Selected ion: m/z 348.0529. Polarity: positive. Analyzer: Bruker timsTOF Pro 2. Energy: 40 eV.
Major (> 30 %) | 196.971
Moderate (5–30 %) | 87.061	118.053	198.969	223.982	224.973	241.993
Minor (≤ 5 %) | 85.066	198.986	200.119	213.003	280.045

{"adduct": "[M+H]+", "neutral_mass": "347.0445", "formula": "C13H16BrF2N3O", "smiles": "c1(C(=O)NC(C)(C)C(C)(F)F)nc(C2CC2)ncc1Br"}
